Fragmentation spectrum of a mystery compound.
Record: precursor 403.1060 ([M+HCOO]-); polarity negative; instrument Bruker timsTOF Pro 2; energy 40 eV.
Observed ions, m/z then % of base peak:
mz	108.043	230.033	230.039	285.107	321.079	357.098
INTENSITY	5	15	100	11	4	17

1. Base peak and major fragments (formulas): 357.098 C19H18ClN2O3-; 321.079 C19H14ClN2O-; 230.039 C13H9ClNO-
2. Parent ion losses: CH2O2 (formic acid from the adduct) to 357.098
3. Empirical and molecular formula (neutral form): C19H19ClN2O3
4. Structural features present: amide, alcohol, benzene ring, piperidine, aryl chloride
5. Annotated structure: c1ccccc1-c1ccc(Cl)c(C(=O)N2CCC(O)(C(N)=O)CC2)c1
6. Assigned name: 1-{4-chloro-[1,1'-biphenyl]-3-carbonyl}-4-hydroxypiperidine-4-carboxamide
